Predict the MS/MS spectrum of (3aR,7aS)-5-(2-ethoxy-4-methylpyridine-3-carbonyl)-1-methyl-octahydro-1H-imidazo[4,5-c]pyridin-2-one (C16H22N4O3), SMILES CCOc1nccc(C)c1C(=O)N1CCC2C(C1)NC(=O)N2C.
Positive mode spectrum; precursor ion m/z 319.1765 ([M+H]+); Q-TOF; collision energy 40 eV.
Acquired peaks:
<pre>
164.0711=17 <C9H10NO2+>
156.1136=6 <C7H14N3O+>
136.0397=100 <C7H6NO2+>
108.0445=2 <C6H6NO+>
80.0500=7 <C5H6N+>
</pre>
CCS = 171.6
